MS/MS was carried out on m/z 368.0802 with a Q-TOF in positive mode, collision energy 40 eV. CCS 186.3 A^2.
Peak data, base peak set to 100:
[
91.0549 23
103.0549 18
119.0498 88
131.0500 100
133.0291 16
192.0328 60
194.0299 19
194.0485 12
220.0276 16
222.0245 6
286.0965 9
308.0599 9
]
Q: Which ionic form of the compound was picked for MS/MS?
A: [M+H]+
Q: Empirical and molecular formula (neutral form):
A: C19H14ClN3O3
Q: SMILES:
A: O=C1OC(C(=O)Nc2ccc(Cl)cc2-n2cccn2)Cc2ccccc21
